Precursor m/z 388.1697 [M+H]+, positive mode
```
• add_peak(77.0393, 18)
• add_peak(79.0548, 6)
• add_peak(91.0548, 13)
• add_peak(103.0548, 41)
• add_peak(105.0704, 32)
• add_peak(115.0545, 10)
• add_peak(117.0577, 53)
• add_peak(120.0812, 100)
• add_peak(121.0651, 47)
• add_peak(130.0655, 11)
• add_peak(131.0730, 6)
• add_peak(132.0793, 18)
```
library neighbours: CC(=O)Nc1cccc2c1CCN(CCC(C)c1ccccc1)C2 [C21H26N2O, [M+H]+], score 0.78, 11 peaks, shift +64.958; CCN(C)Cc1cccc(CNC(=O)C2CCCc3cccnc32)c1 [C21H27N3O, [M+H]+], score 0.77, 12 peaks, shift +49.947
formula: C20H25N3O3S
smiles: Cc1cc(S(N)(=O)=O)ccc1CNC(=O)N1CC(C)(C)C1c1ccccc1
instrument: Bruker timsTOF Pro 2
collision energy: 60 eV
ccs: 196.1
